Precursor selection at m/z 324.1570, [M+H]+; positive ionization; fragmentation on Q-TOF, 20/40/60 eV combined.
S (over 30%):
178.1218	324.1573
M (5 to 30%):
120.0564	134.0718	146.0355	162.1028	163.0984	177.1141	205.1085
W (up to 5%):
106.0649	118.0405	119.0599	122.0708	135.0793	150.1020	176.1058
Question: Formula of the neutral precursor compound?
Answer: C16H17N7O
Question: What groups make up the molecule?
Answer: amide, aniline nitrogen, imidazole, pyrimidine
Question: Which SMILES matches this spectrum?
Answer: c1c(N(C)C)nnc2c1CN(C(=O)c1cn3cccnc3n1)CC2
